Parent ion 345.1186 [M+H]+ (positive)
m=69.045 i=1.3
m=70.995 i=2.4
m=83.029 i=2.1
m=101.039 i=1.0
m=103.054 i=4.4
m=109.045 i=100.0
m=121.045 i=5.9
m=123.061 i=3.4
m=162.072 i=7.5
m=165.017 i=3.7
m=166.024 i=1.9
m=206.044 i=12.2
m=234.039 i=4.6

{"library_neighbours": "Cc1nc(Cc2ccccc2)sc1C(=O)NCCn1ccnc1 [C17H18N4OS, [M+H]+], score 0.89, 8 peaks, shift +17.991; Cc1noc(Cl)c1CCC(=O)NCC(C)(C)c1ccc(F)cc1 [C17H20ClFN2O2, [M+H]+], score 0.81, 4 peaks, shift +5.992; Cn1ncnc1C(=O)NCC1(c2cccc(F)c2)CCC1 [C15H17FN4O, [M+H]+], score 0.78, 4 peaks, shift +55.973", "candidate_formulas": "C17H17FN4OS (+1.8 ppm), C13H22F2O6S (+2.3 ppm), C17H12N8O (-6.1 ppm), C19H18ClFN2O (+6.3 ppm), C14H13FN8O2 (-9.4 ppm); 78 CHNOPSFCl formulas within 10 ppm", "formula": "C17H17FN4OS", "fragments": "234.039 C12H9FNOS+, 206.044 C11H9FNS+, 109.045 C7H6F+", "diagnostic_ions": "109.045 = fluorobenzyl", "name": "2-[(4-fluorophenyl)methyl]-N-[2-(1H-imidazol-1-yl)ethyl]-4-methyl-1,3-thiazole-5-carboxamide", "smiles": "c1(C(=O)NCCn2ccnc2)sc(Cc2ccc(F)cc2)nc1C", "instrument": "Bruker timsTOF Pro 2", "collision_energy": "60 eV", "ccs": "189.4"}
